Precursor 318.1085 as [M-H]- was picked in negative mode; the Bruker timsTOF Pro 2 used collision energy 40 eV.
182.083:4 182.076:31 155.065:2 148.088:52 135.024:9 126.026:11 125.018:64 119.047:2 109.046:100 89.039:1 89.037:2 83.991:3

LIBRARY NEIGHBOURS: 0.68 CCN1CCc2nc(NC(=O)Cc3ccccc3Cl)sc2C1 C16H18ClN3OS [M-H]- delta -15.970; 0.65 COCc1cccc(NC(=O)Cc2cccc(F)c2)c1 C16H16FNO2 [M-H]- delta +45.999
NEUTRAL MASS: 319.1155
CANDIDATE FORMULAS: C16H18FN3OS (+1.0 ppm), C12H21ClF3NO3 (-1.3 ppm), C18H19ClFNO (+5.8 ppm), C16H15F2N3O2 (+8.0 ppm), C10H18ClF4N5 (-9.1 ppm); 49 CHNOPSFCl formulas within 10 ppm
FORMULA: C16H18FN3OS
NAME: N-{5-ethyl-4H,5H,6H,7H-[1,3]thiazolo[5,4-c]pyridin-2-yl}-2-(3-fluorophenyl)acetamide
SMILES: CCN1CCc2nc(NC(=O)Cc3cccc(F)c3)sc2C1
